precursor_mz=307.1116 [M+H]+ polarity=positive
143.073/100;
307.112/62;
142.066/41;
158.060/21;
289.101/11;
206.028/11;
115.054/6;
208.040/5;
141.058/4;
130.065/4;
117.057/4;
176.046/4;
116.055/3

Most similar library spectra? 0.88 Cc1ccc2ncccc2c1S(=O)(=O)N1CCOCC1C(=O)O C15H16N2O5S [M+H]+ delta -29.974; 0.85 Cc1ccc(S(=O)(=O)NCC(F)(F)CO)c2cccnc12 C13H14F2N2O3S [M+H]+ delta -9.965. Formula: C15H18N2O3S. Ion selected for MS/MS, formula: C15H19N2O3S+. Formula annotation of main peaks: 289.101 C15H17N2O2S+; 206.028 C10H8NO2S+; 143.073 C10H9N+; 142.066 C10H8N+; 130.065 C9H8N+. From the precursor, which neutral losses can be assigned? H2O (water) to 289.101. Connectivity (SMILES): Cc1ccc2ncccc2c1S(=O)(=O)NCC(O)C1CC1. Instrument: Bruker timsTOF Pro 2. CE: stepped 20/40/60 eV. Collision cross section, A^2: 172.0.
